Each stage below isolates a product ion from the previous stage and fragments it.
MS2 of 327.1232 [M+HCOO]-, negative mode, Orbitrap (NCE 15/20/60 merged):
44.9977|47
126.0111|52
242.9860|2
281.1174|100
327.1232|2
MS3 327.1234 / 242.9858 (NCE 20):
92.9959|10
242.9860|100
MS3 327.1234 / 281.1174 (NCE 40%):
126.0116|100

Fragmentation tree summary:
C14H20ClN4O3-, minus CH2O2 gives C13H18ClN4O-
formula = C13H19ClN4O
smiles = O=C(NCCN1CCNCC1)Nc1ccc(Cl)cc1
